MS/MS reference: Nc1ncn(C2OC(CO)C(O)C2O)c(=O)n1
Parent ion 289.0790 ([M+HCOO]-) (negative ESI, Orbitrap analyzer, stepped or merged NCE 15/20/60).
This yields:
strong (>30%): 68.0137 110.0356 200.0673 243.0728
medium (5-30%): 44.9978 68.0250 82.0406 111.0309
